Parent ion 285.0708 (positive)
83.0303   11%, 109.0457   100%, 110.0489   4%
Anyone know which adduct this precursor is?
[M+H]+
Which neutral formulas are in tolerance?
C12H13FN2O3S (+1.5 ppm), C14H14ClFO3 (+6.9 ppm), C8H13FN2O8 (-7.3 ppm), C14H11F3O3 (-8.8 ppm); 47 CHNOPSFCl formulas within 10 ppm
Composition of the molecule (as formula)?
C12H13FN2O3S
Proposed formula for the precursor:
C12H14FN2O3S+
Peak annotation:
109.0457 C7H6F+
Anything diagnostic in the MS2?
109.0457 = fluorobenzyl
Best-matching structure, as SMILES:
Cc1conc1CS(=O)(=O)NCc1cccc(F)c1
Which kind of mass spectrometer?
Bruker timsTOF Pro 2
Which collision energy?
20/40/60 eV combined
Collision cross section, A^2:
157.2
